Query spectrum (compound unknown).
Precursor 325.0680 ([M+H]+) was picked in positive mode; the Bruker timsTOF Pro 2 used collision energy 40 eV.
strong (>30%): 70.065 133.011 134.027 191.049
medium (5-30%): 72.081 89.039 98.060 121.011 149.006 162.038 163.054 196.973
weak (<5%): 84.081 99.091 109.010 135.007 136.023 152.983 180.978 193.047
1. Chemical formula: C14H16N2O3S2
2. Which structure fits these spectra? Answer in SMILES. O=C(CNS(=O)(=O)c1cc2ccccc2s1)N1CCCC1
